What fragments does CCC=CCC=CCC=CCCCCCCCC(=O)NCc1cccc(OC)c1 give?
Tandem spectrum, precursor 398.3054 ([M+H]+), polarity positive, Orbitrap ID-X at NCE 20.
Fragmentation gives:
S over 30%:
121.0651 / 138.0918
M 5 to 30%:
81.0698 / 95.0857 / 136.0761 / 398.3071
